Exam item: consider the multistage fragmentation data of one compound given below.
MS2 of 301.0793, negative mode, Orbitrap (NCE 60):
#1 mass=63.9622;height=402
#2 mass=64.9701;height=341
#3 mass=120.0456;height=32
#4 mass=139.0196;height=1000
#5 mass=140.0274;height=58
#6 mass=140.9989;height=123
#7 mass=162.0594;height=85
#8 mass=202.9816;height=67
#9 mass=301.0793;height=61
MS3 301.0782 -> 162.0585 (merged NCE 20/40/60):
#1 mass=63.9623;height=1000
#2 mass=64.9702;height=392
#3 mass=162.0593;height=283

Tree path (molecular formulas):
C13H18ClN2O2S- -(C7H6ClN)-> C6H12NO2S-
1. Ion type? [M-H]-
2. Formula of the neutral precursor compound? C13H19ClN2O2S
3. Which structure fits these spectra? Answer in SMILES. Cc1ccc(Cl)cc1NS(=O)(=O)N1CCC(C)CC1
